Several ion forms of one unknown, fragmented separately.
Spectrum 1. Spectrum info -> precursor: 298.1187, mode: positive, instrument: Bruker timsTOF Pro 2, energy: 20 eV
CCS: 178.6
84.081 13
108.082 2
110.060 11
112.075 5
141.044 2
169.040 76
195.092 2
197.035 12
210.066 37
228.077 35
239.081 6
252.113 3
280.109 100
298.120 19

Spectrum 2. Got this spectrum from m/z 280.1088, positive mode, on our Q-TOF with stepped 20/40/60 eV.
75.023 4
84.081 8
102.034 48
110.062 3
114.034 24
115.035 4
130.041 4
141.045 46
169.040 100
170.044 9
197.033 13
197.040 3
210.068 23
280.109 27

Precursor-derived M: 297.1114 from 298.1187 as [M+H]+; 297.1121 from 280.1088 as [M+H-H2O]+.
Q: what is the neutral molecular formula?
C16H15N3O3
Determine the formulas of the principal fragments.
from the [M+H]+ precursor, 280.109 C16H14N3O2+, 228.077 C12H10N3O2+, 210.066 C12H8N3O+, 169.040 C10H5N2O+, 84.081 C5H10N+
Any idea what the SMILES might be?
CN(C(=O)c1cc(-c2cccc(C#N)c2)no1)C1CC(O)C1
